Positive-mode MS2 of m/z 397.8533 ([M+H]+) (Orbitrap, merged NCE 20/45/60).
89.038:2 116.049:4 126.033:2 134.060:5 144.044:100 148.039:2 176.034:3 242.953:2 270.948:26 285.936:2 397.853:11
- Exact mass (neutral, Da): 396.8461
- Anyone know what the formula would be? C9H5I2NO
- Key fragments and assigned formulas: 270.948 C9H6INO+, 144.044 C9H6NO+, 116.049 C8H6N+
- Equivalents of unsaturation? 7
- Compound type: Haloquinolines
- Structure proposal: Oc1c(I)cc(I)c2cccnc12
- Give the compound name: iodoquinol
